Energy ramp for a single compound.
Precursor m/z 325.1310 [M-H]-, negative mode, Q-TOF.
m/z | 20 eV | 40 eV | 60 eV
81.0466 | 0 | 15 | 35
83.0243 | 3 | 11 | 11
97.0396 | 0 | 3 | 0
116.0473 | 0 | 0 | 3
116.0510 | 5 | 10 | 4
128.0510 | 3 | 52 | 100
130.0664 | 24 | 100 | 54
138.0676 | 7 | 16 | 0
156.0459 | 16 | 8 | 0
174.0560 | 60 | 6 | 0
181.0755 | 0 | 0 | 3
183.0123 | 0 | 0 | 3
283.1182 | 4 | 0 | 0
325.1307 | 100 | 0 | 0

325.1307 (C17H17N4O3-) rules the low-energy spectrum, and 128.0510 (C9H6N-) rules the high-energy one.
{"fragments": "156.0459 C10H6NO-, 138.0676 C6H8N3O-, 130.0664 C9H8N-, 128.0510 C9H6N-, 83.0243 C3H3N2O-, 81.0466 C4H5N2-", "formula": "C17H18N4O3", "smiles": "Cc1nnc(C2COCCN2C(=O)Cc2c[nH]c3ccccc23)o1"}
